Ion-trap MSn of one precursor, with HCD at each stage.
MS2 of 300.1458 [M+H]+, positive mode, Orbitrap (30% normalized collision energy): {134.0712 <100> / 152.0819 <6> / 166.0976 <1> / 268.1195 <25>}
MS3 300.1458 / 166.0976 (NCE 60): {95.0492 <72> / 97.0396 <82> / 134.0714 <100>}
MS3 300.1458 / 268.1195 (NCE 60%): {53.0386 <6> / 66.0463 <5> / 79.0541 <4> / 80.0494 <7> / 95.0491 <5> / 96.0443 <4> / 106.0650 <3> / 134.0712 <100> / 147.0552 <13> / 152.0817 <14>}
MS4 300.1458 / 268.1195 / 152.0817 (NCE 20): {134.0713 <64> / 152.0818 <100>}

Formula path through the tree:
C15H18N5O2+, minus C7H6N2O gives C8H12N3O+
C15H18N5O2+, minus CH4O gives C14H14N5O+, minus C7H4N2 gives C7H10N3O+
1. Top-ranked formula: C15H17N5O2
2. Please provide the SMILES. COCc1nc2n(n1)CC(Nc1nc3ccccc3o1)CC2
